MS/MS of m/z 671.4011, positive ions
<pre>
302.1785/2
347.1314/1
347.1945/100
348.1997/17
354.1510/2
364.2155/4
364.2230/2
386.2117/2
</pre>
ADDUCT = [2M+Na]+
FORMULA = C17H28N2O4
INSTRUMENT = Bruker timsTOF Pro 2
COLLISION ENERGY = 40 eV
